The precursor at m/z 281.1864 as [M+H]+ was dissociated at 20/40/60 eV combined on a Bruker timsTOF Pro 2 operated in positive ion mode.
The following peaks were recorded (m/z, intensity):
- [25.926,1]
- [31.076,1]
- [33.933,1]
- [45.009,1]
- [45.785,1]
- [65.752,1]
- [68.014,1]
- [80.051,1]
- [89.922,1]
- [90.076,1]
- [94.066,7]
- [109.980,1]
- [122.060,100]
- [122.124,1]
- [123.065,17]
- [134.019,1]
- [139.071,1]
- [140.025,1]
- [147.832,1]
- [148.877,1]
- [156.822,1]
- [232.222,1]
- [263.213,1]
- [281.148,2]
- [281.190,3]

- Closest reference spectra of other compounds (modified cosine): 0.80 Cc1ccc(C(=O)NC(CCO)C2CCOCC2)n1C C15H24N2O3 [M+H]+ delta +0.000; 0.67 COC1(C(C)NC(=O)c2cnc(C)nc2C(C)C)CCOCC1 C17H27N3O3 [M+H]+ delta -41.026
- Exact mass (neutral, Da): 280.1787
- Formulas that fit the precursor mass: C15H24N2O3 (+1.5 ppm), C13H26F2N2S (+2.3 ppm), C10H25ClN6O (+4.6 ppm), C13H21FN6 (-7.3 ppm); 12 CHNOPSFCl formulas within 10 ppm
- Deduce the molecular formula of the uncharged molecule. C15H24N2O3
- Formula, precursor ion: C15H25N2O3+
- Which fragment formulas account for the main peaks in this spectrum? 122.060 C7H8NO+, 94.066 C6H8N+
- Rings/DBs: 5
- SMILES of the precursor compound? COCC1CN(C(=O)c2ccc(C)n2C)CC(C)(C)O1
